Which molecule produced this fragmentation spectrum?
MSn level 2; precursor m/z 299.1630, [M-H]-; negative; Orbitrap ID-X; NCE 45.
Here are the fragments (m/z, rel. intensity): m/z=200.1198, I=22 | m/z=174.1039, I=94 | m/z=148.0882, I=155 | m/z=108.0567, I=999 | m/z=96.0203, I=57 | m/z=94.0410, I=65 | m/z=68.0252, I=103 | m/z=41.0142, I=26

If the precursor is [M-H]-, then M = 299.1630 + 1.0073 = 300.1703 Da.
Searched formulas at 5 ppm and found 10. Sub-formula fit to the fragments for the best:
C15H20N6O +1.4 ppm, 100%
C12H21FN6O2 -2.4 ppm, 99%
C13H25N4O2P -4.1 ppm, 99%
C14H25ClN4O -4.7 ppm, 92%
Equal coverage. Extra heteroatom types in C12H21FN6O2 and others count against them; C15H20N6O stands (+1.4 ppm, RDBE 9).
Observed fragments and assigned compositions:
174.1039 C10H12N3-, loss of C5H7N3O
148.0882 C8H10N3-, loss of C7H9N3O
108.0567 C5H6N3-, loss of C10H13N3O
96.0203 C3H2N3O-, loss of C12H17N3
94.0410 C4H4N3-, loss of C11H15N3O
68.0252 C2H2N3-, loss of C13H17N3O
Substructure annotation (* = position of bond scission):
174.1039 *C(*)CNc1cc(C)nc(C2CC2)n1
148.0882 *Nc1cc(C)nc(C2CC2)n1
96.0203 *OC(*)c1ncn[nH]1
94.0410 *CC(*)c1ncn[nH]1
Pretty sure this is Cc1cc(NCC2CCC(c3ncn[nH]3)O2)nc(C2CC2)n1 - formula checks out as C15H20N6O.
